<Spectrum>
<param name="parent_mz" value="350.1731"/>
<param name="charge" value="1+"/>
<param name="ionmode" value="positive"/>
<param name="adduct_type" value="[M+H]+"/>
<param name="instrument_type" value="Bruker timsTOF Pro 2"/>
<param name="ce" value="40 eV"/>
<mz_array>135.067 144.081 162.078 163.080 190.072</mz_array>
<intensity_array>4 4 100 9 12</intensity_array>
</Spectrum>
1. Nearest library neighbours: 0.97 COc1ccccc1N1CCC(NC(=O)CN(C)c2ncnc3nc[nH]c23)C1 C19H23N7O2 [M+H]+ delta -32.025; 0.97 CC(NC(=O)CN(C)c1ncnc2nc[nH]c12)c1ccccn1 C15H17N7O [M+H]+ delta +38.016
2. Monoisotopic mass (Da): 349.1651
3. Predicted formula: C18H19N7O
4. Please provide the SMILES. CN(CC(=O)NCCc1c[nH]c2ccccc12)c1ncnc2nc[nH]c12
